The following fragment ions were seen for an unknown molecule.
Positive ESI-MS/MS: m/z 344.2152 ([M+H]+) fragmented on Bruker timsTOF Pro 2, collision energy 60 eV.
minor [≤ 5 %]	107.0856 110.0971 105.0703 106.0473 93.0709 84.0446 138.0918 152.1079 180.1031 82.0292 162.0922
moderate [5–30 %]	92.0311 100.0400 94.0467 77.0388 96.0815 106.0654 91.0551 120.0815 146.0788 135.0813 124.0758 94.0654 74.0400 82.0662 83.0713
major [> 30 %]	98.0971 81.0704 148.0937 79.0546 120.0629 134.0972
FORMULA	C17H27F2N3O2
SMILES	CC(C)(C)c1cnc(CCC(=O)NC2CCN(CC(F)F)CC2)o1
